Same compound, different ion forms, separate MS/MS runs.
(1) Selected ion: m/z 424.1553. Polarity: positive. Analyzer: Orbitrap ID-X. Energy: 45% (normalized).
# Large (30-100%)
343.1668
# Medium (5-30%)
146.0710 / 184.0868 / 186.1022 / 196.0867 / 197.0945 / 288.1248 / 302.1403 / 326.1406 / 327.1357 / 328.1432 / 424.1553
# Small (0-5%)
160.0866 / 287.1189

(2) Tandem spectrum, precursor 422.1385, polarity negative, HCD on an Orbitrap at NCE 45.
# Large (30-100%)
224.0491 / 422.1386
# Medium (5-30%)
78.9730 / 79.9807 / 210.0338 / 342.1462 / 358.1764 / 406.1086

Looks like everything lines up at 423.1480 from 424.1553 as [M+H]+, 423.1458 from 422.1385 as [M-H]- neutral.
FORMULA	C20H21N7O2S
FRAGMENTS	from the [M+H]+ precursor, 343.1668 C20H19N6+; 328.1432 C19H16N6+; 327.1357 C19H15N6+; 196.0867 C12H10N3+; 184.0868 C11H10N3+
SMILES	Cc1[nH]nc2cc(N(C)c3ccnc(Nc4ccc(C)c(S(N)(=O)=O)c4)n3)ccc12
NAME	VEGFR-2-IN-6
